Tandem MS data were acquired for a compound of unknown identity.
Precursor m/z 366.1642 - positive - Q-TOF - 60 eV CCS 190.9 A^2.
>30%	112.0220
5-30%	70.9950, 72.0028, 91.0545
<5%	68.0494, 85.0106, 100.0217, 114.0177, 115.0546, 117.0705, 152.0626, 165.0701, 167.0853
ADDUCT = [M+H]+
NEUTRAL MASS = 365.1562
PRECURSOR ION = C21H24N3OS+
FRAGMENTS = 167.0853 C13H11+, 112.0220 C5H6NS+, 91.0545 C7H7+
DIAGNOSTIC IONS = 91.0545 = benzyl/tropylium
FORMULA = C21H23N3OS
RDBE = 12
GROUPS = urea; benzene ring; thiazole
SMILES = Cc1csc(CNC(=O)NCCC(c2ccccc2)c2ccccc2)n1
NAME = 1-(3,3-diphenylpropyl)-3-[(4-methyl-1,3-thiazol-2-yl)methyl]urea
